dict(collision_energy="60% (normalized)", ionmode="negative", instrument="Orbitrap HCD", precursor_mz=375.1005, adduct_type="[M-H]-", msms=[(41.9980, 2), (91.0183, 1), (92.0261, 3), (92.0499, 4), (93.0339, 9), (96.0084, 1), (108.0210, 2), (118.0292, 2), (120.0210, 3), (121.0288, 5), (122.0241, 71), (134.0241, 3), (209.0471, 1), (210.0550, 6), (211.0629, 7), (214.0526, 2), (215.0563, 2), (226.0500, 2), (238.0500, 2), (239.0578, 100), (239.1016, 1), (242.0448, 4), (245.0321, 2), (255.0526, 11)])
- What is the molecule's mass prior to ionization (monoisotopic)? 376.1093
- Possible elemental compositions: C14H13F5N6O (+1.8 ppm), C12H25ClN2O7S (+1.8 ppm), C18H20N2O5S (-4.0 ppm), C11H20ClF3N6OS (+4.7 ppm), C15H22Cl2F4N2 (-4.9 ppm); 70 CHNOPSFCl formulas within 5 ppm
- Molecular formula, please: C18H20N2O5S
- Annotated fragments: 239.0578 C14H9NO3-; 122.0241 C6H4NO2-; 93.0339 C6H5O-
- Neutral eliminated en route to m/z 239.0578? C4H10NO2S
- Structurally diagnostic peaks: 41.9980 = cyanate
- How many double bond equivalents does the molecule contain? 10
- Report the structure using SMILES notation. C(=O)(Nc1ccc(S(=O)(=O)N(CC)CC)cc1)c1ccc2c(c1)OCO2
